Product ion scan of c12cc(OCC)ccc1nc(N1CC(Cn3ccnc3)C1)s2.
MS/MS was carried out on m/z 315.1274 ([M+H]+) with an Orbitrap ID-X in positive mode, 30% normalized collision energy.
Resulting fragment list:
109.075 100 C6H9N2+
298.101 80 C16H16N3OS+
121.075 68 C7H9N2+
315.127 40 C16H19N4OS+
270.070 25 C14H12N3OS+
195.058 20 C9H11N2OS+
207.058 19 C10H11N2OS+
247.090 15 C13H15N2OS+
